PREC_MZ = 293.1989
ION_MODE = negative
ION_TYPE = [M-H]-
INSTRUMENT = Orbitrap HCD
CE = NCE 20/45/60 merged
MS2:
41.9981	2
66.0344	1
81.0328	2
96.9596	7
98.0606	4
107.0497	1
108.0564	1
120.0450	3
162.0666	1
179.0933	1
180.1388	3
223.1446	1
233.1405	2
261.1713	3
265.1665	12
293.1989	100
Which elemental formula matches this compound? C15H26N4O2. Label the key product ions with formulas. 265.1665 C13H21N4O2-; 98.0606 C5H8NO-. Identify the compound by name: N-(2-ethyl-2-methoxybutyl)-1-[(1H-1,2,3-triazol-5-yl)methyl]cyclobutane-1-carboxamide. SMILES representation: CCC(CC)(CNC(=O)C1(Cc2cn[nH]n2)CCC1)OC.
